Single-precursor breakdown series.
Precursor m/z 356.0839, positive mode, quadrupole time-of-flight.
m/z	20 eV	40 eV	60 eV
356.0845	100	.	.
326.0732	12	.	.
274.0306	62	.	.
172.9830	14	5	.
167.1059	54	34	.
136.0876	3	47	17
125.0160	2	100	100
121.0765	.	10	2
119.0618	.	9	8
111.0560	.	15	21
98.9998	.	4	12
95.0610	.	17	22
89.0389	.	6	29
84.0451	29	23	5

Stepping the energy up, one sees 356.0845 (C15H19ClN3O3S+) lose its lead to 125.0160 (C7H6Cl+).
Which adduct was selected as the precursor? [M+H]+. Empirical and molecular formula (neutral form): C15H18ClN3O3S. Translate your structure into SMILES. Cc1ccc(Cl)cc1S(=O)(=O)NC1CCOC1c1cnn(C)c1.
